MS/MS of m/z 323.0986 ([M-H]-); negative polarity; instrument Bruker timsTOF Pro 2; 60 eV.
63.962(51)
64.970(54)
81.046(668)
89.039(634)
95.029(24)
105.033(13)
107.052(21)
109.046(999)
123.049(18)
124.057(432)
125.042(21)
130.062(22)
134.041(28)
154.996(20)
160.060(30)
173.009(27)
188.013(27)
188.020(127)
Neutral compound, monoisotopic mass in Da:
324.1056
State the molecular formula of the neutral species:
C14H17FN4O2S
Peak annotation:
188.020 C7H7FNO2S-, 160.060 C7H11FNS-, 109.046 C7H6F-, 89.039 C7H5-, 81.046 C4H5N2-, 64.970 HO2S-, 63.962 O2S-
Top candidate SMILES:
O=S(=O)(NCc1nnc(C)n1C1CC1)c1cccc(F)c1C
